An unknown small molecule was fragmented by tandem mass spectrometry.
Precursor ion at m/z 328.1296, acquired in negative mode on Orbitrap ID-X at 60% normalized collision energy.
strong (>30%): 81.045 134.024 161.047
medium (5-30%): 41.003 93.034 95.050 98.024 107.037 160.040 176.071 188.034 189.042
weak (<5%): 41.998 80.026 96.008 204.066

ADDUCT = [M-H]-
NEUTRAL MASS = 329.1376
PRECURSOR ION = C17H18N3O4-
FRAGMENTS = 189.042 C10H7NO3-, 161.047 C9H7NO2-, 134.024 C7H4NO2-, 107.037 C6H5NO-, 81.045 C4H5N2-
FORMULA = C17H19N3O4
RDBE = 10
GROUPS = amide; methoxy; benzene ring; furan
SMILES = COc1ccc(NC(=O)CCC(=O)NN=Cc2ccc(C)o2)cc1
